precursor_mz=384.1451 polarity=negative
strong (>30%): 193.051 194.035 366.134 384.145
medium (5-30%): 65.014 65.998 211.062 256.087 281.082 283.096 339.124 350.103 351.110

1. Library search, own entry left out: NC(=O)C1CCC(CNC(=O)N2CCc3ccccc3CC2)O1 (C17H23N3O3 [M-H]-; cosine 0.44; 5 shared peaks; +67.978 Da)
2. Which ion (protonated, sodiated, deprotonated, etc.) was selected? [M-H]-
3. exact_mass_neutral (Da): 385.1539
4. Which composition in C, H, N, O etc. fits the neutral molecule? C22H19N5O2
5. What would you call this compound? Acumapimod
6. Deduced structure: Cc1ccc(C(=O)NC2CC2)cc1-n1ncc(C(=O)c2cccc(C#N)c2)c1N
7. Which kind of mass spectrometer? Orbitrap ID-X
8. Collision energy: stepped or merged NCE 20/30/60
